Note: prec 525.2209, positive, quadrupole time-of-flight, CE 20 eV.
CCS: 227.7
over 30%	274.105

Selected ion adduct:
[2M+Na]+
Molecule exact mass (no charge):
251.1158
Neutral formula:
C13H17NO4
Assign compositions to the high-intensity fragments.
274.105 C13H17NNaO4+
